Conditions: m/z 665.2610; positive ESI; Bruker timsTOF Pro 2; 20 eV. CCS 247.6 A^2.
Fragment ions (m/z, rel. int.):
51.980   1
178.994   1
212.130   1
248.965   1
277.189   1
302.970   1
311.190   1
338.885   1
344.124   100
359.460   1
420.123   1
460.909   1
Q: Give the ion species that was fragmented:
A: [2M+Na]+
Q: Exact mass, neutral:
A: 321.1372
Q: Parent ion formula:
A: C26H38N14NaO2S2+
Q: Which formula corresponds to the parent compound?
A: C13H19N7OS
Q: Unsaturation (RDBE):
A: 8
Q: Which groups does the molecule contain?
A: amide, tertiary amine, piperidine
Q: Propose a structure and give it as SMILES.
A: C(C(=O)Nc1nnc(C)s1)N1CCCCC1Cn1cncn1
